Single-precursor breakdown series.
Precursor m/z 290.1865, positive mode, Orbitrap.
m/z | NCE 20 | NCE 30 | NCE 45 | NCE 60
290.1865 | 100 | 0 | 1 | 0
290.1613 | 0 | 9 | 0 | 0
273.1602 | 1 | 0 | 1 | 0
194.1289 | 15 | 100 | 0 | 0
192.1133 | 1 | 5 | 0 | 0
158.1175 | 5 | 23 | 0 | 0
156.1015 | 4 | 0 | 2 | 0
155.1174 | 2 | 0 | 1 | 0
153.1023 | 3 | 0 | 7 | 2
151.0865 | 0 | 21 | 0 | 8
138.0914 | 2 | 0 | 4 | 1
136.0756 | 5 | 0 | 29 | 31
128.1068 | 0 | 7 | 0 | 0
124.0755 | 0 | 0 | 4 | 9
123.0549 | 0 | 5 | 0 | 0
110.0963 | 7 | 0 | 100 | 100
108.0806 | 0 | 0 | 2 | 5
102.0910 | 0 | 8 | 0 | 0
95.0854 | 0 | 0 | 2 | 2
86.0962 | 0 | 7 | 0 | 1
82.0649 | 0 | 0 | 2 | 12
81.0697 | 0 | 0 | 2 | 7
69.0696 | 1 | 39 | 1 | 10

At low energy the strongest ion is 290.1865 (C16H24N3O2+), but at high energy 110.0963 (C7H12N+) outgrows it.
Adduct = [M+H]+
Formula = C16H23N3O2
Smiles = COc1cc(CCNC(=O)C23CCCC2NCC3)ccn1
